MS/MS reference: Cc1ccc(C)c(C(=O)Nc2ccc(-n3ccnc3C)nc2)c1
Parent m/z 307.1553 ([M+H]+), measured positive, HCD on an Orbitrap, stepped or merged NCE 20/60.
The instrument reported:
|Mass|Rel. Int.|ion|
|:---|:---|:---|
|79.0541|28||
|80.0494|30|C5H6N+|
|105.0698|226|C8H9+|
|107.0603|44||
|112.0393|22||
|122.0601|34||
|123.0804|80||
|133.0648|334|C9H9O+|
|134.0713|35||
|135.0553|100||
|146.0714|47|C8H8N3+|
|147.0791|135||
|160.0507|67||
|174.0903|151||
|175.0981|35|C9H11N4+|
|176.0821|48||
|201.0773|49|C10H9N4O+|
|307.1555|999|C18H19N4O+|
